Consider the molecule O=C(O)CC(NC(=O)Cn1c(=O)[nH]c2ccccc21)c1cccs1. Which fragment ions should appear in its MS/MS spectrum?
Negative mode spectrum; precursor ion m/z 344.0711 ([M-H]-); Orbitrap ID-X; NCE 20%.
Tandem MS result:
M/Z: 145.0403 153.0010 170.0276 173.0350 190.0616 300.0809 344.0707
Rel. Int.: 3 4 7 20 100 5 46
